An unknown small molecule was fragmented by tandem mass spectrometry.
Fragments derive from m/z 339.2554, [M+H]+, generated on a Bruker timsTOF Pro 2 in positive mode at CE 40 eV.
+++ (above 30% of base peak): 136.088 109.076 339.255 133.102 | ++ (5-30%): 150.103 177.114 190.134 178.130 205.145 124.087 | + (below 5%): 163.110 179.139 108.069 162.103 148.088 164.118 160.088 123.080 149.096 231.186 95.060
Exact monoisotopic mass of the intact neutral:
338.2470
Identify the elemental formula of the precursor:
C21H31N4+
Annotate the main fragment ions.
136.088 C7H10N3+; 133.102 C10H13+; 109.076 C6H9N2+
Which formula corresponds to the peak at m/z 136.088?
C7H10N3+
The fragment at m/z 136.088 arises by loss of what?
C14H21N
Neutral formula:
C21H30N4
Equivalents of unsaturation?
9
Functional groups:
secondary amine; aniline nitrogen; benzene ring; piperidine; pyrimidine
What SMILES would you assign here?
Cc1cc(N2CCC(NCc3cc(C)c(C)cc3C)CC2)nc(C)n1
